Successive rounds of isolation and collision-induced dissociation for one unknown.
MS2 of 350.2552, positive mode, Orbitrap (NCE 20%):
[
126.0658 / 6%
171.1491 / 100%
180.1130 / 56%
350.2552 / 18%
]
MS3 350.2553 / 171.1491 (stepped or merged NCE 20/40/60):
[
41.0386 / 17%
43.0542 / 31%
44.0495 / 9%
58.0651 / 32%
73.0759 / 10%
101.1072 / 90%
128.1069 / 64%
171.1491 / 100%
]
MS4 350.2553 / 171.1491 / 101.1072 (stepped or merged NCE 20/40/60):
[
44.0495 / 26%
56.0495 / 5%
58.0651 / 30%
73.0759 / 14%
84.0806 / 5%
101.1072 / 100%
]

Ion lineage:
C18H32N5O2+, minus C9H13N3O gives C9H19N2O+, minus C4H6O gives C5H13N2+
ADDUCT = [M+H]+
FORMULA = C18H31N5O2
SMILES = O=C(Nc1cc(C)n(C(C)CC)n1)N1CCCN(C(=O)C(C)C)CC1
